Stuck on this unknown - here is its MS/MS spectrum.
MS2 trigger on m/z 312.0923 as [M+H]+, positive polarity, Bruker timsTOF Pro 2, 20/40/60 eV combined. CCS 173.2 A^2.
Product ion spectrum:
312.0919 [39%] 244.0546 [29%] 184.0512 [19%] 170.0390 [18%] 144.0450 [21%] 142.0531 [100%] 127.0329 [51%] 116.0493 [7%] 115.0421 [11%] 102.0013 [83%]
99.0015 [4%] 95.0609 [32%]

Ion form [M+H]+; neutral M computed as 312.0923 - 1.0073 = 311.0850.
How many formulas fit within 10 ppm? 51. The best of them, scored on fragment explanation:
C12H14FN5O2S -0.6 ppm, 98%
C13H18N3O2PS -2.3 ppm, 98%
C15H13N5OS +3.0 ppm, 98%
Coverage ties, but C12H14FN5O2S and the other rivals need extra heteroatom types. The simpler C15H13N5OS is right (+3.0 ppm; RDBE 12).
Here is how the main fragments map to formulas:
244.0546 C12H10N3OS+, loss of C3H4N2
184.0512 C10H6N3O+, loss of C5H8N2S
127.0329 C5H7N2S+, loss of C10H7N3O
115.0421 C8H5N+, loss of C7H9N4OS
95.0609 C5H7N2+, loss of C10H7N3OS
Formula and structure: C15H13N5OS; n1(CCSc2nnc(-c3c[nH]c4ccccc34)o2)cccn1
